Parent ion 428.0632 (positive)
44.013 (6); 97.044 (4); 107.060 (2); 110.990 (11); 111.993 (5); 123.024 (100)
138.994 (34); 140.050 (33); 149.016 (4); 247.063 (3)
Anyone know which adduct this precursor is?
[M+H]+
Computed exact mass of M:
427.0558
Formulas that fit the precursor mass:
C21H15ClFN3O2S (+0.4 ppm), C17H14FNO11 (+2.0 ppm), C15H10N9O5P (+3.9 ppm); 143 CHNOPSFCl formulas within 5 ppm
What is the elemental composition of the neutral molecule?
C21H15ClFN3O2S
Precursor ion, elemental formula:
C21H16ClFN3O2S+
Main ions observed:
140.050 C7H7FNO+; 123.024 C7H4FO+; 44.013 CH2NO+
Interpret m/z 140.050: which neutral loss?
C14H9ClN2OS
Structure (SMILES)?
c1cc(NC(=S)NC(=O)c2ccccc2F)ccc1NC(=O)c1cccc(Cl)c1
Instrument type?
Orbitrap ID-X
Energy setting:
60% (normalized)
